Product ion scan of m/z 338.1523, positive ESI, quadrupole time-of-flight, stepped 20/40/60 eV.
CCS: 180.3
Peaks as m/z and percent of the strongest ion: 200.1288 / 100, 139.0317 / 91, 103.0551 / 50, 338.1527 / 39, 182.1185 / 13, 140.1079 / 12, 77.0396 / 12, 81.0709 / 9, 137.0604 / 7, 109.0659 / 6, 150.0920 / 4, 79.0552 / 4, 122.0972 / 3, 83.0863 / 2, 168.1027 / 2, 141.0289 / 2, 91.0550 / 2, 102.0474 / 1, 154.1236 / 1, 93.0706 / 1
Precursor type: [M+H]+
Formula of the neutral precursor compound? C18H24ClNO3
Translate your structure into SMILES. COC(=O)C1CCC(C(=O)N(C)C(C)c2ccccc2Cl)CC1
